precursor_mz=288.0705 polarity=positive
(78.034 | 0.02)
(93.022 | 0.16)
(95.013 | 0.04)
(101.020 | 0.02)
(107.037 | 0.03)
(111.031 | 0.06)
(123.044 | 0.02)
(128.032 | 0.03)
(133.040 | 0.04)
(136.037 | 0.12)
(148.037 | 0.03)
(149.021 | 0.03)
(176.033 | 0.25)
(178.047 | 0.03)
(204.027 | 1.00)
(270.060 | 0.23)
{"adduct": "[M+H]+", "formula": "C10H8F3N5O2", "precursor_ion": "C10H9F3N5O2+", "neutral_losses": "H2O (water) to 270.060", "smiles": "O=C(Nc1nnc[nH]1)c1ccc(OCC(F)(F)F)nc1", "name": "N-(4H-1,2,4-triazol-3-yl)-6-(2,2,2-trifluoroethoxy)pyridine-3-carboxamide", "instrument": "Bruker timsTOF Pro 2", "collision_energy": "40 eV", "ccs": "167.1"}
